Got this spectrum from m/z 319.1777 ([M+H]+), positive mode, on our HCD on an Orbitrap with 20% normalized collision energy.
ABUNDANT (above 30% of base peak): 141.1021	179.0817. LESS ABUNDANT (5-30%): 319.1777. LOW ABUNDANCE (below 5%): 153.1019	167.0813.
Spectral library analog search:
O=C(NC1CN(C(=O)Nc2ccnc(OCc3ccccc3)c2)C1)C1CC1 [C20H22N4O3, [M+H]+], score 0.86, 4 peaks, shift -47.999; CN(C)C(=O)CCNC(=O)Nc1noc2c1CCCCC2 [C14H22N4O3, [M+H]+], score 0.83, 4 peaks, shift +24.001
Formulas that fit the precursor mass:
C13H23FN4O4 (+0.3 ppm), C16H22N4O3 (+3.9 ppm), C14H19FN8 (-3.9 ppm); 11 CHNOPSFCl formulas within 5 ppm
So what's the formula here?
C16H22N4O3
Degrees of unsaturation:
8
SMILES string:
COCCc1ccnc(NC(=O)N2CC(NC(=O)C3CC3)C2)c1
